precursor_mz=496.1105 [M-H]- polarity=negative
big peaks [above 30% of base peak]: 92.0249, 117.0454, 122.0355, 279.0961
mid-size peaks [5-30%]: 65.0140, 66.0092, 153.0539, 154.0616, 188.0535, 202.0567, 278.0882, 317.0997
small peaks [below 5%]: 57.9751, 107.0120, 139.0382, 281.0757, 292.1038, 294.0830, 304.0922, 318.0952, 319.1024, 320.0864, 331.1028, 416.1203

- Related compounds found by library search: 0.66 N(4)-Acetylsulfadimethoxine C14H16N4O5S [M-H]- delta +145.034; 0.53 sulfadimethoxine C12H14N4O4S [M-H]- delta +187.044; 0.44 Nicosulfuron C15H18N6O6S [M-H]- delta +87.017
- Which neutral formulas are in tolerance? C19H23ClF3N3O7 (+0.2 ppm), C12H26Cl2F5N7O2S (+2.4 ppm), C23H23N5O4S2 (-2.8 ppm); 214 CHNOPSFCl formulas within 5 ppm
- Suggest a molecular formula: C23H23N5O4S2
- Inferred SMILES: CCc1ccc(-c2csc(Nc3ccc(S(=O)(=O)Nc4cc(OC)nc(OC)n4)cc3)n2)cc1
- Instrument: Orbitrap ID-X
- Energy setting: NCE 60%
